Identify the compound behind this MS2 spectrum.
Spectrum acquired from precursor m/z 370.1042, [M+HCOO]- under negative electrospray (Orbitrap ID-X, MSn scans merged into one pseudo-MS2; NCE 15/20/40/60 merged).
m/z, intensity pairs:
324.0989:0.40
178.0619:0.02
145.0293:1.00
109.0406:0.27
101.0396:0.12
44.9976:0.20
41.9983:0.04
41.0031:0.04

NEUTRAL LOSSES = CH2O2 (formic acid from the adduct) to 324.0989
DIAGNOSTIC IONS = 41.9983 = cyanate
FORMULA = C17H15N3O4
RDBE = 12
SMILES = Cc1ccc(=O)n(CCNC(=O)c2cc(=O)c3ccccc3o2)n1
